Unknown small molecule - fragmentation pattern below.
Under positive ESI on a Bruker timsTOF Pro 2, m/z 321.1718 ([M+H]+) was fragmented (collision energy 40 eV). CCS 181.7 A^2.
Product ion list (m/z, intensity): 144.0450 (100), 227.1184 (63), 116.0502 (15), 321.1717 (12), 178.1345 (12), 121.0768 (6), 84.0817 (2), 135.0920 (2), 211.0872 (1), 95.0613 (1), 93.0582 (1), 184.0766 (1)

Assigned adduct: [M+H]+. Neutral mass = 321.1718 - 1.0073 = 320.1645 Da.
10 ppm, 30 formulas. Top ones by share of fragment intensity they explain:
C16H21FN4O2 -1.0 ppm, 99%
C19H20N4O +2.5 ppm, 100%
C17H25N2O2P -2.6 ppm, 99%
C12H17FN10 +7.4 ppm, 100%
C16H24N4OS -8.0 ppm, 99%
Fragments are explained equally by C19H20N4O and C12H17FN10; identified formula C19H20N4O (+2.5 ppm, RDBE 12).
Fragment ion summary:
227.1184 C14H15N2O+, loss of C5H6N2
178.1345 C10H16N3+, loss of C9H5NO
144.0450 C9H6NO+, loss of C10H15N3
121.0768 C7H9N2+, loss of C12H12N2O
116.0502 C8H6N+, loss of C11H15N3O
Substructures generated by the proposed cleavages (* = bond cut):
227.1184 *CCN(CC(*)C)C(=O)c1ccc2[nH]ccc2c1
178.1345 *N1CCN(c2ccncc2)C(C)C1
144.0450 *C(=O)c1ccc2[nH]ccc2c1
116.0502 *c1ccc2[nH]ccc2c1
Formula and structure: C19H20N4O; CC1CN(C(=O)c2ccc3[nH]ccc3c2)CCN1c1ccncc1
